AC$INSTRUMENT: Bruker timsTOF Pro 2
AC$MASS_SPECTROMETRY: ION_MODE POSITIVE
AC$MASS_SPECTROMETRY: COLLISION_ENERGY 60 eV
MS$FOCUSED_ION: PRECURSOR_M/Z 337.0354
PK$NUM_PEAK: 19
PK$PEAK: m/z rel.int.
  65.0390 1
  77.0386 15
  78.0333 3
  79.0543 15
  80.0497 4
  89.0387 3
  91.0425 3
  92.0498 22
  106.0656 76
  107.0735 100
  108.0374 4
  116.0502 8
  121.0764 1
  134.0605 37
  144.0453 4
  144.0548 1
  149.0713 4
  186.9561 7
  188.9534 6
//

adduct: [M+H]+
neutral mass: 336.0274
precursor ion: C15H15BrFN2O+
fragments: 134.0605 C8H8NO+; 107.0735 C7H9N+; 106.0656 C7H8N+
diagnostic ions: 77.0386 = phenyl
formula: C15H14BrFN2O
rdbe: 9
groups: amide; benzene ring; pyridine; aryl fluoride; aryl bromide
smiles: Cc1ccc(CC(=O)NCc2ccc(Br)cc2F)cn1
